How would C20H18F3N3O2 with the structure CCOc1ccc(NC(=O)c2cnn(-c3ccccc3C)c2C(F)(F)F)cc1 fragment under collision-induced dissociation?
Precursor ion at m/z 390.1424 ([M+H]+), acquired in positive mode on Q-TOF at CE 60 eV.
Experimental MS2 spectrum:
77.0387	55	C6H5+
91.0544	69	C7H7+
128.0498	66
155.0610	100
156.0584	41
183.0560	93
205.0577	41	C11H7F2N2+
219.0895	45
233.0524	78	C12H7F2N2O+
245.0880	38
246.0901	50
247.0865	75
253.0600	42	C12H8F3N2O+
259.0757	56
273.0893	49
274.0974	58	C17H12N3O+
